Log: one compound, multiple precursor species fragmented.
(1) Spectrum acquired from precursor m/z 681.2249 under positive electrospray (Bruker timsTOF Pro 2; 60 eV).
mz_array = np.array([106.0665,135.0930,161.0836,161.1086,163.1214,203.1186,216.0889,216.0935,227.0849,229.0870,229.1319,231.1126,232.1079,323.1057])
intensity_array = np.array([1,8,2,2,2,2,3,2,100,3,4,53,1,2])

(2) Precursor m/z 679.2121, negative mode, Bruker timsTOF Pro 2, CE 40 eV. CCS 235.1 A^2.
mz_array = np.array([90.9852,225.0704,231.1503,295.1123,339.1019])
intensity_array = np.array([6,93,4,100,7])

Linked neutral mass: 340.1088 from 681.2249 as [2M+H]+; 340.1097 from 679.2121 as [2M-H]-
1. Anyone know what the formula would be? C15H20N2O5S
2. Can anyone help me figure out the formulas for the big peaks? from the [2M+H]+ precursor, 231.1126 C13H15N2O2+, 227.0849 C10H15N2O2S+, 135.0930 C8H11N2+
3. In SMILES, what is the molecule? Cc1ccc(NC(=O)C(C)(C)C(=O)O)cc1N1CCCS1(=O)=O
